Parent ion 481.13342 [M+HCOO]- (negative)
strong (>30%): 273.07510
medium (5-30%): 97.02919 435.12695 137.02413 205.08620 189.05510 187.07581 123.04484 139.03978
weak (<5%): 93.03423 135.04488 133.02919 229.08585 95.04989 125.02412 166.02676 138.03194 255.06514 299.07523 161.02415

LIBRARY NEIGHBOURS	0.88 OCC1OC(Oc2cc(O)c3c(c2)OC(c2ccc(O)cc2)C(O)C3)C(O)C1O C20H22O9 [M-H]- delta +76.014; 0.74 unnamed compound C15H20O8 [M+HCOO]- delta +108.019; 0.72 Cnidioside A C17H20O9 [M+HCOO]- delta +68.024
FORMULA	C21H24O10
PRECURSOR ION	C22H25O12-
NEUTRAL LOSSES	CH2O2 (formic acid from the adduct) to 435.12695
CLASS	Phenylpropanoids and polyketides > Flavonoids > Flavonoid glycosides
NP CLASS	Shikimates and Phenylpropanoids > Flavonoids > Flavan-3-ols
GROUPS	phenol; alcohol; glycoside; benzene ring
SMILES	OCC1OC(Oc2cc(O)c3c(c2)OC(c2ccc(O)cc2)C(O)C3)C(O)C(O)C1O
REPORTED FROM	Wisteria floribunda
INSTRUMENT	Orbitrap ID-X
COLLISION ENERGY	NCE 15/20/60 merged
